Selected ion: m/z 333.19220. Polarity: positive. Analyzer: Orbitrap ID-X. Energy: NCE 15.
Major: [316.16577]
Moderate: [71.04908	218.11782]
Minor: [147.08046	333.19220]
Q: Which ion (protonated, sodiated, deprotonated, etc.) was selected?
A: [M+H]+
Q: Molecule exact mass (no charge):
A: 332.1848
Q: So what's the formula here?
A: C17H24N4O3
Q: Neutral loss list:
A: H3N (ammonia) to 316.16577
Q: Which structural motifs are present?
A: alcohol; primary amine; benzene ring
Q: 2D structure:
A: Cc1ccccc1OCC(O)Cn1cc(C(N)C2CCCO2)nn1
